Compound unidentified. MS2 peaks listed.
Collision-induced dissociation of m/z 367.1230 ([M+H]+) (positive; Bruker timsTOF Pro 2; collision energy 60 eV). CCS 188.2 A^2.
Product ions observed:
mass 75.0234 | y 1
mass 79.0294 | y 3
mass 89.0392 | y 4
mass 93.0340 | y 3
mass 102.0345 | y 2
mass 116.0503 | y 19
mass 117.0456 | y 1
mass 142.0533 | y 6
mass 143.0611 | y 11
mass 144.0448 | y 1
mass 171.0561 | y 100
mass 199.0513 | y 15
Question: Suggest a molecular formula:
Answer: C19H18N4O2S
Question: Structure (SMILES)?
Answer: O=C(c1cccc(Oc2cnccn2)c1)N1CCCCC1c1nccs1
Question: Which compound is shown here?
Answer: 2-{3-[2-(1,3-thiazol-2-yl)piperidine-1-carbonyl]phenoxy}pyrazine
